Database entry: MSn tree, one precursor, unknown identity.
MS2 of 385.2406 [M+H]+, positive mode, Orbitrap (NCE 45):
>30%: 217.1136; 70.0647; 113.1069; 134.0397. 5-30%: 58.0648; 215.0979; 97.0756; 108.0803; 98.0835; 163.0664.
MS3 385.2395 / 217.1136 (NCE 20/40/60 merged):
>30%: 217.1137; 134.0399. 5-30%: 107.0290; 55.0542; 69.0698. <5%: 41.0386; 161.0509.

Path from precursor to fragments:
C22H30FN4O+, minus C9H16N2O gives C13H14FN2+
{"formula": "C22H29FN4O", "smiles": "CN1CCN(CC#CCOC2CCN(Cc3ccc(C#N)cc3F)CC2)CC1"}
